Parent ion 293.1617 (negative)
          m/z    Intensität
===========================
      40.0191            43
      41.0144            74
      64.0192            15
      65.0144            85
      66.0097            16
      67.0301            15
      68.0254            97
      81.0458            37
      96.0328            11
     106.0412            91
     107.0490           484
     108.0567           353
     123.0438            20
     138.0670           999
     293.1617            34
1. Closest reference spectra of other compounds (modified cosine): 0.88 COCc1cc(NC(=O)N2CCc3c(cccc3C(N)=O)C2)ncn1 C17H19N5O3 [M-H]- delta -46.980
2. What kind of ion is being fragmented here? [M-H]-
3. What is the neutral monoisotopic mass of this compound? 294.1692
4. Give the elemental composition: C14H22N4O3
5. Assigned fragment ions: 138.0670 C6H8N3O-, 108.0567 C5H6N3-, 107.0490 C5H5N3-
6. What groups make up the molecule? methoxy; urea; pyrimidine
7. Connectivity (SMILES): COCc1cc(NC(=O)NC2CCOC(C)(C)C2)ncn1
8. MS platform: Orbitrap ID-X, MSn scans merged into one pseudo-MS2
9. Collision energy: NCE 20/30/40/60 merged
